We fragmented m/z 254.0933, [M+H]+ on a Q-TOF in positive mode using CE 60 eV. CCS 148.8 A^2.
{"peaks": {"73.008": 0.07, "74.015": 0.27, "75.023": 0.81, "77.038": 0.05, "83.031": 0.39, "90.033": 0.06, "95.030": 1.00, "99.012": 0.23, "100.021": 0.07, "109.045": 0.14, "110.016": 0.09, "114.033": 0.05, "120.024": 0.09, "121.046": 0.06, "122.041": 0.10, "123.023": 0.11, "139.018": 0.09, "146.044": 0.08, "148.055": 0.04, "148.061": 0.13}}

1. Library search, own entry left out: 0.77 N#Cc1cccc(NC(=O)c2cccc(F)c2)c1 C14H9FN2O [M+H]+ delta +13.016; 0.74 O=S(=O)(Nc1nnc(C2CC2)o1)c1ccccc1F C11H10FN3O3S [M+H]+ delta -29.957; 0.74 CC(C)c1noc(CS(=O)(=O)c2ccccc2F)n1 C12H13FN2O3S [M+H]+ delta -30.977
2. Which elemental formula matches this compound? C11H12FN3O3
3. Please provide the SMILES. COCC(O)Cn1nnc2cc(F)ccc2c1=O
